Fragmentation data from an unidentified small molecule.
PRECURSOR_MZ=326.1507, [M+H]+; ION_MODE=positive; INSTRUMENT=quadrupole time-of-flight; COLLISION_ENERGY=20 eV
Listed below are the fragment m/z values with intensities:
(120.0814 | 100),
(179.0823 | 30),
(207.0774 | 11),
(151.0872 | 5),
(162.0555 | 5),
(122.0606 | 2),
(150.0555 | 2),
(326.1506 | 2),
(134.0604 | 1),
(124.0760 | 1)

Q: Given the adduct [M+H]+, what is the neutral mass? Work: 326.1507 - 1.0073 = 325.1434 Da.
Only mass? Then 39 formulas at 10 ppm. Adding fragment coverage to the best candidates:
C15H20FN3O4 -1.1 ppm, 100%
C18H19N3O3 +2.4 ppm, 100%
C12H20N7O2P +5.6 ppm, 93%
C15H23N3O3S -8.0 ppm, 100%
Rather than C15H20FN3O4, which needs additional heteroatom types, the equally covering C18H19N3O3 is selected (+2.4 ppm, RDBE 11).
Interpreting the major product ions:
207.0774 C10H11N2O3+, loss of C8H9N
179.0823 C9H11N2O2+, loss of C9H9NO
162.0555 C9H8NO2+, loss of C9H12N2O
151.0872 C8H11N2O+, loss of C10H9NO2
120.0814 C8H10N+, loss of C10H10N2O3
Here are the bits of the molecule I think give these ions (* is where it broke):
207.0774 *C(=O)CNC(=O)c1noc2c1CCCC2
179.0823 *CNC(=O)c1noc2c1CCCC2
120.0814 *N1CCc2ccccc21
Our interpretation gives N-[2-(2,3-dihydro-1H-indol-1-yl)-2-oxoethyl]-4,5,6,7-tetrahydro-1,2-benzoxazole-3-carboxamide (C18H19N3O3): O=C(NCC(=O)N1CCc2ccccc21)c1noc2c1CCCC2
